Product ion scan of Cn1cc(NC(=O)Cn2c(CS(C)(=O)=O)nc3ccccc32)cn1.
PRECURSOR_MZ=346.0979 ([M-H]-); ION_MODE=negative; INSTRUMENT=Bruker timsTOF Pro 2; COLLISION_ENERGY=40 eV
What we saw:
peak_mz = { 63.963,78.987,130.054,131.064,143.060,143.064,144.069,145.077,147.057,169.039,171.055,208.032,209.039,223.054 };
intensity = { 0.26,0.92,0.32,0.09,0.14,0.03,0.27,1.00,0.05,0.02,0.10,0.11,0.27,0.10 };
label = ["O2S-","CH3O2S-","C8H6N2-","","","","C9H8N2-","C9H9N2-","","","","","C9H9N2O2S-","C10H11N2O2S-"]
